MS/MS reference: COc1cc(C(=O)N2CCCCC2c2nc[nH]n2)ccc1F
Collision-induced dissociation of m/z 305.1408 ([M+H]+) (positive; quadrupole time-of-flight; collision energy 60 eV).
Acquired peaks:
strong (>30%): 125.041 [C7H6FO+] 110.017 95.030 [C6H4F+] 77.039 [C6H5+]
medium (5-30%): 153.036 [C8H6FO2+] 97.046 [C6H6F+] 82.021 [C5H3F+] 75.023 [C6H3+] 74.015
weak (<5%): 153.047 123.036 92.027 81.014 [C5H2F+]
Ion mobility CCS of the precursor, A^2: 168.7
